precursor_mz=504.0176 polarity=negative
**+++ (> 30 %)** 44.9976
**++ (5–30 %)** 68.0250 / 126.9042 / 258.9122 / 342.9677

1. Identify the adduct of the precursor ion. [M+HCOO]-
2. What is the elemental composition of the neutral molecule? C18H14IN5O2
3. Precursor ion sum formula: C19H15IN5O4-
4. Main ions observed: 68.0250 C2H2N3-
5. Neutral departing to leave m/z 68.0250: C17H13IN2O4
6. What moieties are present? methoxy; nitrile; benzene ring
7. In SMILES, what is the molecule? COc1cc(C=Nn2cnnc2)cc(I)c1OCc1ccccc1C#N
8. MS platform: Orbitrap ID-X, MSn scans merged into one pseudo-MS2
9. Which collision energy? stepped or merged NCE 15/20/40/60
